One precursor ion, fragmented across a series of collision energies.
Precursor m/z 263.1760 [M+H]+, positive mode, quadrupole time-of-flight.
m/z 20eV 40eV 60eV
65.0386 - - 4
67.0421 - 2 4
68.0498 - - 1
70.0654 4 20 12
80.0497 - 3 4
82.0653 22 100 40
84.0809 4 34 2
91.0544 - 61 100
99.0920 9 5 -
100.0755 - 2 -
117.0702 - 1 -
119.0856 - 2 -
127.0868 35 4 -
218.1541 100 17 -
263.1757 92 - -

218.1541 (C14H20NO+) is most intense at low collision energy but is overtaken by 91.0544 (C7H7+) at high collision energy.
Question: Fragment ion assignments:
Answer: 218.1541 C14H20NO+; 127.0868 C6H11N2O+; 91.0544 C7H7+; 84.0809 C5H10N+; 82.0653 C5H8N+; 70.0654 C4H8N+
Question: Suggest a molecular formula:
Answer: C15H22N2O2
Question: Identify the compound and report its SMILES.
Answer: C(COC1CCN(CC(N)=O)C1)Cc1ccccc1
